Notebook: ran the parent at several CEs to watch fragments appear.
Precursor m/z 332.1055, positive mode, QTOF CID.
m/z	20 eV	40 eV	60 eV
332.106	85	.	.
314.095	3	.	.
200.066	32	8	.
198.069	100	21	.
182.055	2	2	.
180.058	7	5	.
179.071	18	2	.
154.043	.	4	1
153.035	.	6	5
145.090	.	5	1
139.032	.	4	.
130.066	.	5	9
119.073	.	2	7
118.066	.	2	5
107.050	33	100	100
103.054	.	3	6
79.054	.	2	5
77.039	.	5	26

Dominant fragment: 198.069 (C10H13ClNO+) at low energy, 107.050 (C7H7O+) at high energy.
Adduct: [M+H]+
Formula: C18H18ClNO3
Smiles: O=C(Cc1ccc(O)cc1)N1CCOC(c2ccc(Cl)cc2)C1
